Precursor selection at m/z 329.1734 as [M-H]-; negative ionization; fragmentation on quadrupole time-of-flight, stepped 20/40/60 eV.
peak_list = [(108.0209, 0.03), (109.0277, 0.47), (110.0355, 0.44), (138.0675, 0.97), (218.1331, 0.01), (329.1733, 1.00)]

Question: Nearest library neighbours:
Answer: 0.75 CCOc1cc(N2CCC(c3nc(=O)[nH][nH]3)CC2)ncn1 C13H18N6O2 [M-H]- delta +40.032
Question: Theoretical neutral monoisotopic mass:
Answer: 330.1804
Question: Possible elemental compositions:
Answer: C16H22N6O2 (+0.8 ppm), C10H24F2N6O4 (-6.2 ppm), C10H27ClN6O4 (+7.4 ppm); 34 CHNOPSFCl formulas within 10 ppm
Question: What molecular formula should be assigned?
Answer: C16H22N6O2
Question: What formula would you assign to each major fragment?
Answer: 138.0675 C6H8N3O-, 110.0355 C4H4N3O-
Question: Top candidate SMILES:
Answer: CCOc1cc(NC2CC(=O)N(C)C2c2cnn(C)c2C)ncn1
